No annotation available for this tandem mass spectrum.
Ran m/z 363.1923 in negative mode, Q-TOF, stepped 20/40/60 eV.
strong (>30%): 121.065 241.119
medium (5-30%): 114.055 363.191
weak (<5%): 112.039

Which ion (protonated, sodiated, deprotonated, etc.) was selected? [M-H]-. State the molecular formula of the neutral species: C19H28N2O5. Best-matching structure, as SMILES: Cc1ccc(OCCC(=O)N2CCOC(CN(C)CC(=O)O)C2)c(C)c1.
